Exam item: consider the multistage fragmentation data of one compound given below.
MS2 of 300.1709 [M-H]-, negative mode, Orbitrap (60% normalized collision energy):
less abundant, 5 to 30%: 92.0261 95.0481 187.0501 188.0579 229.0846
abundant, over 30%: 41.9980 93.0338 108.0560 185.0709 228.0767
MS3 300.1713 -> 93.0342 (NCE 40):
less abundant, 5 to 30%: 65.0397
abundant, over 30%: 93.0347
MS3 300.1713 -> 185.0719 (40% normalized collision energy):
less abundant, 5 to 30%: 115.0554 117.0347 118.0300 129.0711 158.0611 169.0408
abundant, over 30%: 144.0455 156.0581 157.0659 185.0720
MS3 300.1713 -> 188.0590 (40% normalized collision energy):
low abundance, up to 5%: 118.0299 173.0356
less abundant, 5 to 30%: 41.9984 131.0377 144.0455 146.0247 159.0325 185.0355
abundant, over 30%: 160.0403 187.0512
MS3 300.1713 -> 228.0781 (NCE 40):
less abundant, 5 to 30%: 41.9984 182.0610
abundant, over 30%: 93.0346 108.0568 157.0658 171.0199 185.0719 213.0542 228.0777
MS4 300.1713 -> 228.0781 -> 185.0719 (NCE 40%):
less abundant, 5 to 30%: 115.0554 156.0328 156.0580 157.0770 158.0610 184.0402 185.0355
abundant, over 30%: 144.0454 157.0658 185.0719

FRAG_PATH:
C17H22N3O2- -(C11H17N3O)-> C6H5O-
C17H22N3O2- -(C6H13NO)-> C11H9N2O-
C17H22N3O2- -(C5H12)-> C12H10N3O2- -(CHNO)-> C11H9N2O-
formula	C17H23N3O2
smiles	CCCCCOc1ccc(C(=O)Nc2cc(C)nn2C)cc1
name	N-(1,3-dimethyl-1H-pyrazol-5-yl)-4-(pentyloxy)benzamide
